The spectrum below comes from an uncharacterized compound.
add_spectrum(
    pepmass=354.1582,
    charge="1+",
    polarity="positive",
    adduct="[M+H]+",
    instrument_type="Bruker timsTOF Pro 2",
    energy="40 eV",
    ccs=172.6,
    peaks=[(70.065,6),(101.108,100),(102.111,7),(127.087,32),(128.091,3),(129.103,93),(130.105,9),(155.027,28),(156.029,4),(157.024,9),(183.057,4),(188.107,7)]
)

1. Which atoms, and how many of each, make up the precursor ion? C17H25ClN3O3+
2. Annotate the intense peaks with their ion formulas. 129.103 C6H13N2O+; 127.087 C6H11N2O+; 101.108 C5H13N2+
3. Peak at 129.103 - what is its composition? C6H13N2O+
4. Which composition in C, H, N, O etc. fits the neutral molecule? C17H24ClN3O3
5. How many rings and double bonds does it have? 7
6. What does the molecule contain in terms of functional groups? lactam, urea, benzene ring, aryl chloride
7. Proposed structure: CCOc1ccc(Cl)cc1CCNC(=O)N1CCCN(C)C(=O)C1
